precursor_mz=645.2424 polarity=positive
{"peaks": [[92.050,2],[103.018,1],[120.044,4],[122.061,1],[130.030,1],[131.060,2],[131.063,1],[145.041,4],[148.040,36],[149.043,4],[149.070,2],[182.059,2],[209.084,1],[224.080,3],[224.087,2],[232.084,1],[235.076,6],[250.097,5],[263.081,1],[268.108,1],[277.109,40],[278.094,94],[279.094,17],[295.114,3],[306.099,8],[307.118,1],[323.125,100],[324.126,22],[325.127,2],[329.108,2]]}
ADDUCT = [2M+H]+
FORMULA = C16H14N6O2
FRAGMENTS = 323.125 C16H15N6O2+; 306.099 C16H12N5O2+; 148.040 C8H6NO2+; 145.041 C8H5N2O+; 120.044 C7H6NO+
SMILES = Cc1ccc(NC(=O)c2cccc(C(N)=O)c2)cc1-n1cnnn1
NAME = N1-[4-methyl-3-(1H-1,2,3,4-tetrazol-1-yl)phenyl]benzene-1,3-dicarboxamide
INSTRUMENT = Bruker timsTOF Pro 2
COLLISION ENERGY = stepped 20/40/60 eV
CCS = 238.8
